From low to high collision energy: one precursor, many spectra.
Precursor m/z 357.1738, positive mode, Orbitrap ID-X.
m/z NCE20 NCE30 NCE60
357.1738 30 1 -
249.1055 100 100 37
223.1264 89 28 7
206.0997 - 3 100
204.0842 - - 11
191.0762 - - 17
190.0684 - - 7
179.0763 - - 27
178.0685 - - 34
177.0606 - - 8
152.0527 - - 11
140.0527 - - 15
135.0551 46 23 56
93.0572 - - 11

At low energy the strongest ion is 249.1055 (C13H17N2OS+), but at high energy 206.0997 (C12H16NS+) outgrows it.
adduct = [M+H]+
fragments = 249.1055 C13H17N2OS+; 223.1264 C12H19N2S+; 206.0997 C12H16NS+; 204.0842 C12H14NS+; 191.0762 C11H13NS+; 179.0763 C10H13NS+; 178.0685 C10H12NS+; 152.0527 C8H10NS+
formula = C19H24N4OS
smiles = N(Cc1ccncc1)C(=O)N1CCC(c2nc3c(s2)CCCC3)CC1
